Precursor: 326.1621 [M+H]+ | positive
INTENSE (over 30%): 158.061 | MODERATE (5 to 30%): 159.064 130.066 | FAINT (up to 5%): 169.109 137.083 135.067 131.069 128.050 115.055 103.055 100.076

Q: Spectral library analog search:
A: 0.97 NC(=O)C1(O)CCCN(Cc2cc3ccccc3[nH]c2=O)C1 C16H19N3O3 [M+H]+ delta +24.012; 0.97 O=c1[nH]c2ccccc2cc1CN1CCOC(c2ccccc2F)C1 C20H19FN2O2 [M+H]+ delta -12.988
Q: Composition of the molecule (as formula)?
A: C17H19N5O2
Q: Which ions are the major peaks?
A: 169.109 C7H13N4O+; 158.061 C10H8NO+; 130.066 C9H8N+
Q: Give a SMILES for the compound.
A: COC1CC(c2ncn[nH]2)N(Cc2cc3ccccc3[nH]c2=O)C1
Q: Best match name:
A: 3-{[(2S,4R)-4-methoxy-2-(1H-1,2,4-triazol-5-yl)pyrrolidin-1-yl]methyl}-1,2-dihydroquinolin-2-one
Q: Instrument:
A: Bruker timsTOF Pro 2
Q: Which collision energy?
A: 40 eV
Q: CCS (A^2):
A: 175.4
